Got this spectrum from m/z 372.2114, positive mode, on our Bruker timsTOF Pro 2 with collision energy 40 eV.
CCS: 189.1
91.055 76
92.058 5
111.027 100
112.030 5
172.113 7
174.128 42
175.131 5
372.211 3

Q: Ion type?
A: [M+H]+
Q: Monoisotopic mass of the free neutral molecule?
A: 371.2031
Q: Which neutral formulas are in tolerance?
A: C21H29N3OS (+2.7 ppm), C13H33N5O3S2 (+4.4 ppm), C14H26FN9S (+6.8 ppm); 48 CHNOPSFCl formulas within 10 ppm
Q: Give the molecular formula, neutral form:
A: C21H29N3OS
Q: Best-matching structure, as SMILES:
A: Cc1ccsc1CNC(=O)CN(C)CC1CCN(Cc2ccccc2)C1
